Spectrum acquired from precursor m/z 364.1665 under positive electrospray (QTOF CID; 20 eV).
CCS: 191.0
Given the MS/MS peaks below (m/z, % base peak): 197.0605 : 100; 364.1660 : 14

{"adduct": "[M+H]+", "formula": "C21H21N3O3", "precursor_ion": "C21H22N3O3+", "fragments": "197.0605 C13H9O2+", "name": "3-(3-methyl-1,2,4-oxadiazol-5-yl)-1-(4-phenoxybenzoyl)piperidine", "smiles": "Cc1noc(C2CCCN(C(=O)c3ccc(Oc4ccccc4)cc3)C2)n1"}
